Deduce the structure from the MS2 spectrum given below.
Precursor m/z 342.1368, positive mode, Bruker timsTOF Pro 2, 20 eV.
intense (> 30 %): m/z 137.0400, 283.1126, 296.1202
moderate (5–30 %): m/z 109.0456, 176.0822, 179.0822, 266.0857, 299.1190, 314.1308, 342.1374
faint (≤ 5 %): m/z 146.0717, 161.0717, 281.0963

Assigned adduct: [M+H]+. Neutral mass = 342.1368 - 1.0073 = 341.1295 Da.
My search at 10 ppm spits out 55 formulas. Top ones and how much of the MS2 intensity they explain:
C18H20N3O2P +0.6 ppm, 97%
C17H16FN5O2 +2.1 ppm, 100%
C12H16F5N5O +5.9 ppm, 86%
Both C17H16FN5O2 and C18H20N3O2P account for the product ions equally. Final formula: C17H16FN5O2 (+2.1 ppm, RDBE 12).
Explained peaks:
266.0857 C14H9FN5+, loss of C3H8O2
137.0400 C8H6FO+, loss of C9H11N5O
109.0456 C7H6F+, loss of C10H11N5O2; fluorobenzyl
Assigned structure COc1ccc(NC(=O)c2cc(F)ccc2C)cc1-n1nnnc1C; molecular formula C17H16FN5O2.
